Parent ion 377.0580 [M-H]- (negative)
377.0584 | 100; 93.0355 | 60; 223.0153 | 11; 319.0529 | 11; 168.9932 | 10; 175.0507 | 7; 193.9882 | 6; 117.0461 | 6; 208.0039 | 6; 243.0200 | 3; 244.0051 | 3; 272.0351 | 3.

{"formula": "C18H13F3N2O2S", "fragments": "208.0039 C10H4F2NS-", "smiles": "O=C(COc1ccccc1)Nc1ncc(Cc2ccc(F)c(F)c2F)s1", "instrument": "Bruker timsTOF Pro 2", "collision_energy": "20/40/60 eV combined", "ccs": "189.5"}
